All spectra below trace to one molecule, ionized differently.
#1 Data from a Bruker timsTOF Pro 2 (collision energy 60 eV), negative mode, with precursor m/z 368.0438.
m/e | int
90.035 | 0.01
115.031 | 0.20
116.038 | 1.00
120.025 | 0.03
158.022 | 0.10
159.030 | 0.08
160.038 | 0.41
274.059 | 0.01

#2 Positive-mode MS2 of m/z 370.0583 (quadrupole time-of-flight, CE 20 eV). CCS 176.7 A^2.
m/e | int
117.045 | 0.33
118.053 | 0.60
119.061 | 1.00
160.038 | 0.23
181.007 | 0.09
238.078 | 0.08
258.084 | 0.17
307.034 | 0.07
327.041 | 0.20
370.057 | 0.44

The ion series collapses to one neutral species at 369.0511 from 368.0438 as [M-H]-, 369.0510 from 370.0583 as [M+H]+.
Formula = C14H10F3N5O2S
Fragments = from the [M+H]+ precursor, 160.038 C7H5F3N+
Smiles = O=S(=O)(Nc1cccc(C(F)(F)F)c1)c1cccc(-n2cnnn2)c1
